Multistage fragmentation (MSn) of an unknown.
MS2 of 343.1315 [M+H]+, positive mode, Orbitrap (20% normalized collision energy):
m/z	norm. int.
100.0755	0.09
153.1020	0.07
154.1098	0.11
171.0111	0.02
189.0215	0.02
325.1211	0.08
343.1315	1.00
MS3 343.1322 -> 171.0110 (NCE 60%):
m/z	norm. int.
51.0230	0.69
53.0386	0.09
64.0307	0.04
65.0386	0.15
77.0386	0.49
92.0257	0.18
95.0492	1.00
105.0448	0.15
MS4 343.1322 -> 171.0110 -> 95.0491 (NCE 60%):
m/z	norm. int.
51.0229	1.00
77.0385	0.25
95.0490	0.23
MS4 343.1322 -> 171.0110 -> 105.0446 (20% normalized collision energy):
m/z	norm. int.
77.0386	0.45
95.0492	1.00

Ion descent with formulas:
C15H23N2O5S+ -(C8H16N2O2)-> C7H7O3S+ -(CO2S)-> C6H7O+
1. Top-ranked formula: C15H22N2O5S
2. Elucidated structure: COc1ccccc1S(=O)(=O)N1CC(O)C(N2CCOCC2)C1
